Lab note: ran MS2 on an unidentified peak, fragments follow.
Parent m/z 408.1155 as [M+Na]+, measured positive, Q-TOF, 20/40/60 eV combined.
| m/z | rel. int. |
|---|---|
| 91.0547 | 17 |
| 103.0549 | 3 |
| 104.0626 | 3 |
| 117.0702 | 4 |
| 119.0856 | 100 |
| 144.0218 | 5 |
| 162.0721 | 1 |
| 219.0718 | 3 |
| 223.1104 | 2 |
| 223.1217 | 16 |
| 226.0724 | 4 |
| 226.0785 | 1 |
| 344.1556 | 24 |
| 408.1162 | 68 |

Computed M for [M+Na]+: 408.1155 - 22.9892 = 385.1263
Taking C20H20FN3O2S from the 123 candidates at 10 ppm (+0.7 ppm error, RDBE 12).
Going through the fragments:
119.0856 C9H11+, loss of C11H9FN3NaO2S
117.0702 C9H9+, loss of C11H11FN3NaO2S
91.0547 C7H7+, loss of C13H13FN3NaO2S; benzyl/tropylium
Final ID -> Cc1ccc(C)c(CS(=O)(=O)c2nnc(-c3ccccc3F)n2C2CC2)c1 | C20H20FN3O2S
